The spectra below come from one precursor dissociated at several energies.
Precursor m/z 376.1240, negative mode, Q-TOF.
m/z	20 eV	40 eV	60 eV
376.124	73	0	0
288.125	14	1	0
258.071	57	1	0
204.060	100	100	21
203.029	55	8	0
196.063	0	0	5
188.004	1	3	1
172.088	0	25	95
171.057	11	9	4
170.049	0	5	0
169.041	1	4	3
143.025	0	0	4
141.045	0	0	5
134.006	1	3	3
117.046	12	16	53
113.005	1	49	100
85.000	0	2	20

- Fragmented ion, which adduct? [M-H]-
- Peak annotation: 258.071 C13H12N3OS-, 204.060 C10H10N3S-, 203.029 C10H7N2OS-, 172.088 C10H10N3-, 171.057 C10H7N2O-, 117.046 C7H5N2-, 85.000 C3H3NS-
- Which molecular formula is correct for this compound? C20H19N5OS
- Inferred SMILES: Cc1nnc(SC(C)C(=O)Nc2cccc(C#N)c2)n1Cc1ccccc1
